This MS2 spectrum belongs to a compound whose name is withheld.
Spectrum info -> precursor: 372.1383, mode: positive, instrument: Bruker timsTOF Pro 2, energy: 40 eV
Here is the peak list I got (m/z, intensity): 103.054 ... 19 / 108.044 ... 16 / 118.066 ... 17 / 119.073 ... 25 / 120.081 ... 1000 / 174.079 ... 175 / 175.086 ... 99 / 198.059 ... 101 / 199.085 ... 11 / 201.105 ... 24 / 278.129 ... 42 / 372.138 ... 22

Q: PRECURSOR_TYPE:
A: [M+H]+
Q: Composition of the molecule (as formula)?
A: C19H21N3O3S
Q: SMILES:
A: c1(C(C)Nc2ccc3oc(C4CC4)nc3c2)ccc(NS(C)(=O)=O)cc1
